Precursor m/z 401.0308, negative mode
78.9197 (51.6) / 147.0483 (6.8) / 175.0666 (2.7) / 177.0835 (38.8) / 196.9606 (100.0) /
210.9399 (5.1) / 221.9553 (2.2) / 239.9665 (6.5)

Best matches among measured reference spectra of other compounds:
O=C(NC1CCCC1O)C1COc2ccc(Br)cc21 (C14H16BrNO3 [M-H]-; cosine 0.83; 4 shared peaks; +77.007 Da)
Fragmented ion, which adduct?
[M-H]-
Molecular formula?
C19H16BrFN2O2
Ion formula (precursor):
C19H15BrFN2O2-
What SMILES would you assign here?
O=C(NCCc1c[nH]c2ccc(F)cc12)C1COc2ccc(Br)cc21
MS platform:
Bruker timsTOF Pro 2
CE:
40 eV
Collision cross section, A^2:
183.3
